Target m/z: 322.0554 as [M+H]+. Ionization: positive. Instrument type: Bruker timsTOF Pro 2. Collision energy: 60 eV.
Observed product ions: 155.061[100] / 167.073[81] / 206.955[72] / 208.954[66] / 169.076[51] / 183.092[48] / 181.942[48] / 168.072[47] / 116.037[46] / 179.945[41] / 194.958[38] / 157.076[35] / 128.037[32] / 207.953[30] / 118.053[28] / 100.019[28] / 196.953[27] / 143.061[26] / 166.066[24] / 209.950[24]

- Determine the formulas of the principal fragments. 206.955 C8H4BrN2+; 183.092 C12H11N2+; 169.076 C11H9N2+; 167.073 C12H9N+; 155.061 C10H7N2+
- Top-ranked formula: C14H16BrN3O
- Compute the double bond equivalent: 8
- Annotated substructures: amide; aniline nitrogen; nitrile; benzene ring; aryl bromide
- Give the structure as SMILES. CNC(=O)C1CCCC1Nc1ccc(Br)cc1C#N
- What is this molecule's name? 2-[(4-bromo-2-cyanophenyl)amino]-N-methylcyclopentane-1-carboxamide
